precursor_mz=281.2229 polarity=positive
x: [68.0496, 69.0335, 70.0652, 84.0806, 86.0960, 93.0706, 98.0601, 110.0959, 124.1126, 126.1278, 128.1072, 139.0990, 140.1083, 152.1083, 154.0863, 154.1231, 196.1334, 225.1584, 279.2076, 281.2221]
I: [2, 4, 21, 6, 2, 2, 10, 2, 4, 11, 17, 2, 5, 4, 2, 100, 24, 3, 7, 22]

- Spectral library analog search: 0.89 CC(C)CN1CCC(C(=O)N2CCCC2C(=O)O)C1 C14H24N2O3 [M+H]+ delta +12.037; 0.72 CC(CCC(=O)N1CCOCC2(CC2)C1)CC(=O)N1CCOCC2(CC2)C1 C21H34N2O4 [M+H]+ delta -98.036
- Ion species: [M+H]+
- Neutral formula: C16H28N2O2
- Key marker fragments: 70.0652 = pyrrolinium (proline/pyrrolidine immonium)
- Rings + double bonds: 4
- Give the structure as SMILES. CC(C)CN1CCC(C(=O)N2CCC3(CCOC3)C2)C1
- Instrument: Bruker timsTOF Pro 2
- Which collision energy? 40 eV
- Collision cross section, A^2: 172.5
